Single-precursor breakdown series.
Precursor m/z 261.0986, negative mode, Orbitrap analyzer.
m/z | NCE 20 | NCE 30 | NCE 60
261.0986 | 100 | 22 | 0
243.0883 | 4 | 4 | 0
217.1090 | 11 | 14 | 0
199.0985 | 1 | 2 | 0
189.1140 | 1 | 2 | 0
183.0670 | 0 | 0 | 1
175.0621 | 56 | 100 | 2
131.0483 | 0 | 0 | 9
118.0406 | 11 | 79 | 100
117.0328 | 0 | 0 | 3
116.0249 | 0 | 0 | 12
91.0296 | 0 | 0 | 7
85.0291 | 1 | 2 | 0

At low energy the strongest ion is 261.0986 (C12H13N4O3-), but at high energy 118.0406 (C6H4N3-) outgrows it.
Adduct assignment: [M-H]-. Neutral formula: C12H14N4O3. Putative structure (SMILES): CN(CCCC(=O)O)C(=O)c1ncnc2[nH]ccc12.
